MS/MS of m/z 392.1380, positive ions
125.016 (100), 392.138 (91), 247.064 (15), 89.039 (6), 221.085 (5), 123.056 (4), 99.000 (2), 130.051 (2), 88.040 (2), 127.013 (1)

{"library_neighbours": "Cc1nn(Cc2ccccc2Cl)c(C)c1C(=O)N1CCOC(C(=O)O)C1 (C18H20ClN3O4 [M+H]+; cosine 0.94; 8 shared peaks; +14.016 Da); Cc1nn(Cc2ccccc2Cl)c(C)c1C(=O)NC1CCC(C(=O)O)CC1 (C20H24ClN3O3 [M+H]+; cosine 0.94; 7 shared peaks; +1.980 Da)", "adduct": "[M+H]+", "neutral_mass": "391.1299", "candidate_formulas": "C15H29ClF2NO2PS (-1.5 ppm), C10H24ClFN7O4P (+1.9 ppm), C19H22ClN3O4 (+2.1 ppm), C12H16F3N9O3 (-5.4 ppm); 124 CHNOPSFCl formulas within 10 ppm", "formula": "C19H22ClN3O4", "fragments": "247.064 C13H12ClN2O+; 125.016 C7H6Cl+; 89.039 C7H5+", "name": "2-(4-{1-[(2-chlorophenyl)methyl]-3,5-dimethyl-1H-pyrazole-4-carbonyl}morpholin-2-yl)acetic acid", "smiles": "Cc1nn(Cc2ccccc2Cl)c(C)c1C(=O)N1CCOC(CC(=O)O)C1", "instrument": "Bruker timsTOF Pro 2", "collision_energy": "stepped 20/40/60 eV", "ccs": "264.2"}
